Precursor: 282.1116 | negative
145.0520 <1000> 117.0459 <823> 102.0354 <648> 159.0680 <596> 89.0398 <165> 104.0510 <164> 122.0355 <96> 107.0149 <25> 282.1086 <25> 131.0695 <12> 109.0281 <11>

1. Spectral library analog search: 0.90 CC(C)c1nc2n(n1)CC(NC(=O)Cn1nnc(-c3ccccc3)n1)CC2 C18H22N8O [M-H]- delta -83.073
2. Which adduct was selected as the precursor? [M-H]-
3. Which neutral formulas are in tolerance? C13H13N7O (+2.5 ppm), C9H18FN3O6 (+3.2 ppm), C12H23ClFNOS (+5.6 ppm), C12H17N3O5 (+7.3 ppm), C10H19F2N3O2S (+8.0 ppm); 27 CHNOPSFCl formulas within 10 ppm
4. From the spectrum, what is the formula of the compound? C13H13N7O
5. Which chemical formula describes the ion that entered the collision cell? C13H12N7O-
6. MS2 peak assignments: 159.0680 C8H7N4-; 145.0520 C7H5N4-; 122.0355 C5H4N3O-
7. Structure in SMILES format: Cn1cc(NC(=O)Cn2nnc(-c3ccccc3)n2)cn1
8. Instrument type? Bruker timsTOF Pro 2
9. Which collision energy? stepped 20/40/60 eV
10. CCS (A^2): 173.2
